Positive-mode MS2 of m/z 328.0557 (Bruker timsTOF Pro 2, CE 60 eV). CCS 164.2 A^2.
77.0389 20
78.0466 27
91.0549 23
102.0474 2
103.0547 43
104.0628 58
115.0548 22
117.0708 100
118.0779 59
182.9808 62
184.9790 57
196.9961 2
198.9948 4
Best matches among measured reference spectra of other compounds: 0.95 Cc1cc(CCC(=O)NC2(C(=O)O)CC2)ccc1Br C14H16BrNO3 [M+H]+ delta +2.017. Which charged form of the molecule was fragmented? [M+H]+. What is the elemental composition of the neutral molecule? C14H18BrNO3. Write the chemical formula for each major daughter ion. 182.9808 C8H8Br+, 118.0779 C9H10+, 117.0708 C9H9+, 104.0628 C8H8+, 103.0547 C8H7+. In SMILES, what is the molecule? C(C)(NC(=O)CCc1ccc(Br)c(C)c1)C(=O)OC. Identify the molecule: methyl (2S)-2-[3-(4-bromo-3-methylphenyl)propanamido]propanoate.
